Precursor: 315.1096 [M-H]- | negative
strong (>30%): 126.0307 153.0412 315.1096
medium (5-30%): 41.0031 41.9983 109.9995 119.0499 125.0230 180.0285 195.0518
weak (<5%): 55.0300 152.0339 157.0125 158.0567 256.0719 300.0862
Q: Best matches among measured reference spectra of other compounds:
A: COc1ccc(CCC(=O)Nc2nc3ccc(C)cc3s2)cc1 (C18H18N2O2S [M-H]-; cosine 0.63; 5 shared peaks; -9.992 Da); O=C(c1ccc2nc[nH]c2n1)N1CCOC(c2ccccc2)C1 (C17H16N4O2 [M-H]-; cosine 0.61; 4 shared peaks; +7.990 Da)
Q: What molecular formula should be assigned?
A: C15H16N4O4
Q: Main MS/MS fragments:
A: 153.0412 C5H5N4O2-; 126.0307 C4H4N3O2-; 41.9983 CNO-
Q: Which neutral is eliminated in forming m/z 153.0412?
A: C10H10O2
Q: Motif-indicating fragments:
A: 41.9983 = cyanate
Q: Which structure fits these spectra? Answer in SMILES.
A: CC(=O)c1ccc(C(=O)NCc2nc(OC)nc(OC)n2)cc1
Q: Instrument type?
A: Orbitrap ID-X, MSn scans merged into one pseudo-MS2
Q: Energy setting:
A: merged NCE 20/40/45/60
